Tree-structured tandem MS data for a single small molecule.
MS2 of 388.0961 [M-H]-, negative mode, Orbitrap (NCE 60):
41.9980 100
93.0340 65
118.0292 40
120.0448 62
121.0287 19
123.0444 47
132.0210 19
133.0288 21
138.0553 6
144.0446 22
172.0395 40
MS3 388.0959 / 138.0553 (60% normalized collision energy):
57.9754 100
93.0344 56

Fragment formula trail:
C18H18N3O5S-, minus C11H10N2O3S gives C7H8NO2-
1. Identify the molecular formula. C18H19N3O5S
2. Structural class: Lactams / Beta lactams
3. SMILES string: CC=CC1=C(C(=O)O)N2C(=O)C(NC(=O)C(N)c3ccc(O)cc3)C2SC1
4. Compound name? Cefprozil
